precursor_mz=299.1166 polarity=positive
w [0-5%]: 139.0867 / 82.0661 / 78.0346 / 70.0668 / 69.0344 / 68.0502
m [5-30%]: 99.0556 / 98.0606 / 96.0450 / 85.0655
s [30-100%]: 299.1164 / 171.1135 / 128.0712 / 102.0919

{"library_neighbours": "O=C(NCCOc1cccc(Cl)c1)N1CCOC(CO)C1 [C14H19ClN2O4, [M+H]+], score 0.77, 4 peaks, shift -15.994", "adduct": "[M+H]+", "neutral_mass": "298.1084", "candidate_formulas": "C11H20ClFN2O4 (-0.8 ppm), C14H19ClN2O3 (+3.0 ppm), C20H14N2O (-4.3 ppm), C13H16F2N4S (+9.9 ppm); 39 CHNOPSFCl formulas within 10 ppm", "formula": "C14H19ClN2O3", "groups": "methoxy; urea; benzene ring; aryl chloride", "smiles": "COCC1CN(C(=O)NCCOc2cccc(Cl)c2)C1", "instrument": "Bruker timsTOF Pro 2", "collision_energy": "stepped 20/40/60 eV", "ccs": "172.7"}
